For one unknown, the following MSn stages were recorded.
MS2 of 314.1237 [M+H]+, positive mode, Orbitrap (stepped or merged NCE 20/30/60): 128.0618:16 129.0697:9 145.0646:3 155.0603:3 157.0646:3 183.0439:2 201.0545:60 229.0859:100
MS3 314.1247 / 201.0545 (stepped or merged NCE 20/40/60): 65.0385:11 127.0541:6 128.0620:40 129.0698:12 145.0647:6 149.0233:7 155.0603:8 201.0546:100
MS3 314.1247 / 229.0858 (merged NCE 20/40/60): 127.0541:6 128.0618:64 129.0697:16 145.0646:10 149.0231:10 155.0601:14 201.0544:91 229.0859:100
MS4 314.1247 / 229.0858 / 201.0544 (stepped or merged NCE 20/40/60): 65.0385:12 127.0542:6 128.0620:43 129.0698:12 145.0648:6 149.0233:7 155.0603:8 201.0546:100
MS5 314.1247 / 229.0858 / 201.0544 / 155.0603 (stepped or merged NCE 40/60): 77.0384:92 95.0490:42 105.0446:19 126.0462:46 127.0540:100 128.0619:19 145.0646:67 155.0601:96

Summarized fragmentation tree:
C15H16N5O3+, minus C3H7N5 gives C12H9O3+
C15H16N5O3+, minus CH3N5 gives C14H13O3+, minus C2H4 gives C12H9O3+
{"formula": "C15H15N5O3", "smiles": "CCOC(=O)c1ccc(-c2ccc(CNc3nn[nH]n3)o2)cc1"}
